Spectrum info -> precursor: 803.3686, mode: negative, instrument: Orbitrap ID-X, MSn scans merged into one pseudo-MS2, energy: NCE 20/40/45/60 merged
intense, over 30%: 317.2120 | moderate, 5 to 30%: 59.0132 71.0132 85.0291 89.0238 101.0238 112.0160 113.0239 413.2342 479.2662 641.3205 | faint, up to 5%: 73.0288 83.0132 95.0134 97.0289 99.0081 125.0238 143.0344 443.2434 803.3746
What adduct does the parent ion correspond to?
[M-H]-
What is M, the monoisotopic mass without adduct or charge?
804.3780
Deduce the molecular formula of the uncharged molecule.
C38H60O18
What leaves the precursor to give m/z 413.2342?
C13H26O13
Are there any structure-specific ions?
113.0239 = hexuronic-acid or hexose ring fragment, 59.0132 = acetate or sugar cross-ring ion
Degree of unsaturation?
9
Predicted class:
Prenol lipids
Which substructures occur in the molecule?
carboxylic acid, alcohol, glycoside
Connectivity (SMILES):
C=C1CC23CCC4C(C)(C(=O)O)CCCC4(C)C2CCC1(OC1OC(CO)C(O)C(OC2OC(CO)C(O)C(O)C2O)C1OC1OC(CO)C(O)C(O)C1O)C3
Putative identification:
Rebaudioside B
Genus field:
Stevia
